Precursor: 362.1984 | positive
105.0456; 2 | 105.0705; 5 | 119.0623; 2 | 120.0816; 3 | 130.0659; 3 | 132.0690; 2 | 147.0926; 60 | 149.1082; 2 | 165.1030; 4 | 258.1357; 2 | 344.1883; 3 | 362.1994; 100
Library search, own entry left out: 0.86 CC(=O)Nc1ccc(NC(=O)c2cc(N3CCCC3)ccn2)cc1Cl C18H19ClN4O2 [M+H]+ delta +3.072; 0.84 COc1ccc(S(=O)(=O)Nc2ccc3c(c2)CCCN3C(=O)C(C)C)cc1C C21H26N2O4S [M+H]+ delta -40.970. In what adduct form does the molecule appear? [M+H]+. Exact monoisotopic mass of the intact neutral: 361.1903. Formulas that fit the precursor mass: C21H23N5O (+2.4 ppm), C10H29ClFN9S (-7.7 ppm), C14H28N5O4P (+8.9 ppm); 41 CHNOPSFCl formulas within 10 ppm. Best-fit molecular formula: C21H23N5O. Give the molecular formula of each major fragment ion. 344.1883 C21H22N5+, 147.0926 C9H11N2+, 105.0705 C8H9+. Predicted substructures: amide, benzene ring, pyridine, pyrrolidine, pyrazole. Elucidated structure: O=C(Nc1ccnn1CCc1ccccc1)c1cc(N2CCCC2)ccn1. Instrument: Bruker timsTOF Pro 2. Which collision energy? 20/40/60 eV combined.
